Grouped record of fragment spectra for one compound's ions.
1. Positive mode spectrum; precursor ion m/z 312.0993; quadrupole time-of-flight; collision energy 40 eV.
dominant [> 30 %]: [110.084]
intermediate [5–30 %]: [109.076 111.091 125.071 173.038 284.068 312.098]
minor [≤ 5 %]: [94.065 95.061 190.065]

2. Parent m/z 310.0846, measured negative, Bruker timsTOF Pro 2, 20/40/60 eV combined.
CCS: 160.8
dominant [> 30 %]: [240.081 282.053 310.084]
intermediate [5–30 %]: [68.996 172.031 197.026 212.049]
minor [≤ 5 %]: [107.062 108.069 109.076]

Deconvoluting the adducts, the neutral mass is 311.0920 from 312.0993 as [M+H]+, 311.0919 from 310.0846 as [M-H]-.
formula: C11H16F3N3O2S
fragments: from the [M-H]- precursor, 282.053 C9H11F3N3O2S-, 240.081 C10H14N3O2S-, 212.049 C8H10N3O2S-, 108.069 C6H8N2-, 68.996 CF3-
smiles: c1(C)c(S(=O)(=O)NC2(C(F)(F)F)CCC2)c(C)nn1C
